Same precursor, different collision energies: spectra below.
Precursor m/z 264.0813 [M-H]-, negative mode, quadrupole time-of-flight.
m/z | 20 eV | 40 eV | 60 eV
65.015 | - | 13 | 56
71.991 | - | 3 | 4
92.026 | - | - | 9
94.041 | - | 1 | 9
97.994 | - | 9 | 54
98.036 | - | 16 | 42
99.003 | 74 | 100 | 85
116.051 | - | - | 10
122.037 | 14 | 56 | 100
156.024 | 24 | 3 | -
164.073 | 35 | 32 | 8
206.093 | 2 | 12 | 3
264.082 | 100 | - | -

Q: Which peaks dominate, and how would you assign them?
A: 164.073 C9H10NO2-, 156.024 C5H6N3OS-, 99.003 C3H3N2S-, 97.994 C3H2N2S-, 65.015 C3HN2-
Q: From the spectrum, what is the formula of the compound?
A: C12H15N3O2S
Q: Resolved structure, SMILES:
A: O=C(CNC(=O)C1CCC2CC21)Nc1nccs1
